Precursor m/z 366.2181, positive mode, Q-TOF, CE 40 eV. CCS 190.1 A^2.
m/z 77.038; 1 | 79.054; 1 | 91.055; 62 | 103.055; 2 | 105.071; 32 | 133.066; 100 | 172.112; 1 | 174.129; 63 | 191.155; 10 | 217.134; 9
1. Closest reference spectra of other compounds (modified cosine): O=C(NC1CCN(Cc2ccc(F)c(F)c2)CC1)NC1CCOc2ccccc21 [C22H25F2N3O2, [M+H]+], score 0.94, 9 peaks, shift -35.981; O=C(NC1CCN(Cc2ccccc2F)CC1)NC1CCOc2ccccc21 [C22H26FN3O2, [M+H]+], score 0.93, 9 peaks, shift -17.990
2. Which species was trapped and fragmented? [M+H]+
3. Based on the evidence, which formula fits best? C22H27N3O2
4. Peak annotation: 217.134 C13H17N2O+; 191.155 C12H19N2+; 174.129 C12H16N+; 133.066 C9H9O+; 105.071 C8H9+; 91.055 C7H7+
5. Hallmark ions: 91.055 = benzyl/tropylium
6. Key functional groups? tertiary amine, urea, benzene ring, piperidine
7. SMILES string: O=C(NC1CCN(Cc2ccccc2)CC1)NC1CCOc2ccccc21
8. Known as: 3-(1-benzylpiperidin-4-yl)-1-(3,4-dihydro-2H-1-benzopyran-4-yl)urea
